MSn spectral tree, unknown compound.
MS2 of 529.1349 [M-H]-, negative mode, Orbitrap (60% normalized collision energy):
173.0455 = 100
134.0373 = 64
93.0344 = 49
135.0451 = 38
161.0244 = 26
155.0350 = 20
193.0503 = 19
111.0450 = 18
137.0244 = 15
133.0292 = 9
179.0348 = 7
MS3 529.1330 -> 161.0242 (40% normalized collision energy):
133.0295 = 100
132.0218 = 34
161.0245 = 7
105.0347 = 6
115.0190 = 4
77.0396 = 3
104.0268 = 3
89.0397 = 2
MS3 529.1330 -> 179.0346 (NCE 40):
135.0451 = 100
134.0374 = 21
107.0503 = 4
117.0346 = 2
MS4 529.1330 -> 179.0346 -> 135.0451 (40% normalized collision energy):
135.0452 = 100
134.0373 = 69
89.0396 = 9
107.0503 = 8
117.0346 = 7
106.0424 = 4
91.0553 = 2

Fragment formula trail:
C26H25O12- -(C17H20O9)-> C9H5O3-
C26H25O12- -(C17H18O8)-> C9H7O4- -(CO2)-> C8H7O2-
formula	C26H26O12
smiles	COc1ccc(C=CC(=O)OC2C(O)CC(O)(C(=O)O)CC2OC(=O)C=Cc2ccc(O)c(O)c2)cc1O
